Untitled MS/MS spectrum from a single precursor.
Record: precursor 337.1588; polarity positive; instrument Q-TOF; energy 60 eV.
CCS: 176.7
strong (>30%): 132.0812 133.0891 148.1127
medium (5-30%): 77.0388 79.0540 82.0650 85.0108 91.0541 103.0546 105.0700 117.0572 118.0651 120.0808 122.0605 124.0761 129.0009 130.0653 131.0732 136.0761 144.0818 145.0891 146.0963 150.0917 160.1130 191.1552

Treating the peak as [M+H]+ leaves a neutral of 337.1588 - 1.0073 = 336.1515 Da.
My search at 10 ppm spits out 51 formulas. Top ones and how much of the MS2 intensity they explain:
C15H18F2N6O +1.5 ppm, 95%
C12H19F3N6O2 -1.9 ppm, 94%
C17H24N2O3S +2.3 ppm, 98%
C11H25N6O2PS +5.3 ppm, 98%
C10H21FN8O2S +6.8 ppm, 98%
Parsimony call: C17H24N2O3S (+2.3 ppm, RDBE 7) beats C11H25N6O2PS, which covers the fragments equally but needs more heteroatom kinds.
How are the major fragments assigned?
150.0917 C9H12NO+, loss of C8H13NO2S
148.1127 C10H14N+, loss of C7H11NO3S
136.0761 C8H10NO+, loss of C9H15NO2S
133.0891 C9H11N+, loss of C8H14NO3S
132.0812 C9H10N+, loss of C8H15NO3S
131.0732 C9H9N+, loss of C8H16NO3S
122.0605 C7H8NO+, loss of C10H17NO2S
118.0651 C8H8N+, loss of C9H17NO3S
105.0700 C8H9+, loss of C9H16N2O3S
Assign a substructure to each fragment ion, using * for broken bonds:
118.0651 *N(*)c1cccc(C)c1C
105.0700 *c1cccc(C)c1C
The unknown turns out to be 3-[4-(2,3-dimethylphenyl)piperazine-1-carbonyl]-1lambda6-thiolane-1,1-dione; its formula is C17H24N2O3S and its SMILES is Cc1cccc(N2CCN(C(=O)C3CCS(=O)(=O)C3)CC2)c1C.
